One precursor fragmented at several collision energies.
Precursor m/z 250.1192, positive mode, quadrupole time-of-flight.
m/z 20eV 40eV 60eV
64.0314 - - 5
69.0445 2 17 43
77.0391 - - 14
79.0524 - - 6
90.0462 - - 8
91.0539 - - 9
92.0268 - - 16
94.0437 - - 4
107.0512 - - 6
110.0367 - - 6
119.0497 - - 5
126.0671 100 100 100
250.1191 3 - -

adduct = [M+H]+
formula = C12H15N3O3
smiles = COc1cccc(OCCn2ncn(C)c2=O)c1
name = 1-[2-(3-methoxyphenoxy)ethyl]-4-methyl-4,5-dihydro-1H-1,2,4-triazol-5-one
